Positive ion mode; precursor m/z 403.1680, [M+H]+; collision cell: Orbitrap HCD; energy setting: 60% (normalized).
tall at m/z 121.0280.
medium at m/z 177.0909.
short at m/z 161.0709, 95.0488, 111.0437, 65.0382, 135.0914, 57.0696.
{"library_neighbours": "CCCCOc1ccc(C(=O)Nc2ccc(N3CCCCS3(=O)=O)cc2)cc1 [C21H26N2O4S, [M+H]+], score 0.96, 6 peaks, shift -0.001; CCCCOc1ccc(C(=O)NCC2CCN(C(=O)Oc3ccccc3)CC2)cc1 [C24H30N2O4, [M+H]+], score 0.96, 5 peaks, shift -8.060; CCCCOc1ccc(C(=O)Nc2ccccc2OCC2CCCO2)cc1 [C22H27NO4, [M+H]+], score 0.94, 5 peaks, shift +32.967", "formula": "C21H26N2O4S", "rdbe": "10", "smiles": "CCCCOc1ccc(C(=O)Nc2cc(N3CCCS3(=O)=O)ccc2C)cc1"}
